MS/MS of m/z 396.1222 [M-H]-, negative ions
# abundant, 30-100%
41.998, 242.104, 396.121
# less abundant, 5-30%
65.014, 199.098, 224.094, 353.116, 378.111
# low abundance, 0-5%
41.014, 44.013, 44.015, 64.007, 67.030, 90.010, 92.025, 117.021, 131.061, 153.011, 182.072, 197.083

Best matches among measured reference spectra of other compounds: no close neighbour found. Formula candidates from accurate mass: C16H18F3N7S (-0.4 ppm), C12H21ClF5N5O2 (-2.3 ppm), C20H20ClN5O2 (-2.7 ppm), C13H19F4N7OS (-3.3 ppm); 71 CHNOPSFCl formulas within 5 ppm. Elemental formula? C20H20ClN5O2. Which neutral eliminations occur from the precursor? CHNO (isocyanic acid) to 353.116. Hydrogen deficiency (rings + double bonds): 13. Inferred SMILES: NC(=O)c1cnc(NCCc2ccc(O)c(Cl)c2)nc1NCc1ccccc1. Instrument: Orbitrap ID-X, MSn scans merged into one pseudo-MS2. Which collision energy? stepped or merged NCE 20/30/40/60.
